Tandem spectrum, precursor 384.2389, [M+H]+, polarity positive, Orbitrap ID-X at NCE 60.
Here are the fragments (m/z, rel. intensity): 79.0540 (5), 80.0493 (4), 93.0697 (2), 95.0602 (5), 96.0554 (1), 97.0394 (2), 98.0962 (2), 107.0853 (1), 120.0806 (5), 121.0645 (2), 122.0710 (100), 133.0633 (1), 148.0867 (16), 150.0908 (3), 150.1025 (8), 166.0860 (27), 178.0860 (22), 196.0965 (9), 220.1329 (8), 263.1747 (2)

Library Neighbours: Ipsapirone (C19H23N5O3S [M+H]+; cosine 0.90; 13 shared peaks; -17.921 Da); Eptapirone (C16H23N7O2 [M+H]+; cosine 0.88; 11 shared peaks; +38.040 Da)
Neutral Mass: 383.2321
Formula: C21H29N5O2
Fragments: 220.1329 C13H18NO2+; 178.0860 C10H12NO2+; 166.0860 C9H12NO2+; 150.1025 C8H12N3+; 148.0867 C8H10N3+; 122.0710 C6H8N3+; 95.0602 C5H7N2+; 79.0540 C6H7+
Class: Piperazines
Name: Tandospirone
Smiles: O=C1C2C3CCC(C3)C2C(=O)N1CCCCN1CCN(c2ncccn2)CC1
